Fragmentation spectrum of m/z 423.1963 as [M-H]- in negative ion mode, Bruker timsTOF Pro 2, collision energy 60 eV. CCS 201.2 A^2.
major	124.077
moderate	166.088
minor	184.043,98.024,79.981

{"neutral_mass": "424.2032", "precursor_ion": "C21H31N2O5S-", "fragments": "166.088 C9H12NO2-; 124.077 C7H10NO-", "formula": "C21H32N2O5S", "rdbe": "7", "groups": "ester; amide; sulfonamide; benzene ring; piperidine", "smiles": "Cc1ccc(C)c(S(=O)(=O)NCCC(=O)N2CCCC(CC(=O)OC(C)C)C2)c1"}
